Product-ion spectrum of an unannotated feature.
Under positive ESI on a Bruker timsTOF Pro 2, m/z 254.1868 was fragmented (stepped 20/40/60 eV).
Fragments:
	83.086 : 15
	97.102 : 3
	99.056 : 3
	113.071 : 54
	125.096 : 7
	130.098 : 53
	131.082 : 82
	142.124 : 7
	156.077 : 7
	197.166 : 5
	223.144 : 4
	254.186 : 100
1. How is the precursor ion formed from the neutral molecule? [M+H]+
2. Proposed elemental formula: C13H23N3O2
3. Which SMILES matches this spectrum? CNC(=O)NC1CN(C(=O)CC(C)(C)C2CC2)C1
